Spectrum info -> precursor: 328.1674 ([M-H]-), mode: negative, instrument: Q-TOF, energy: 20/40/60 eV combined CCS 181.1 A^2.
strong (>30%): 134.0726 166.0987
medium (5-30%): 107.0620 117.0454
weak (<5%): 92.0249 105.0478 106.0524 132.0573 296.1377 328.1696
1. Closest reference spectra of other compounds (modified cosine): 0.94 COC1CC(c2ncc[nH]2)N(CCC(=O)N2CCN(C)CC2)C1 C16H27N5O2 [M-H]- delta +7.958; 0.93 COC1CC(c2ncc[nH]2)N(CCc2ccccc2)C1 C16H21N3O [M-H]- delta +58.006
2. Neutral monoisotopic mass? 329.1739
3. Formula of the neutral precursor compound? C18H23N3O3
4. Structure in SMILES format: COCc1cccc(CC(=O)N2CC(OC)CC2c2ncc[nH]2)c1
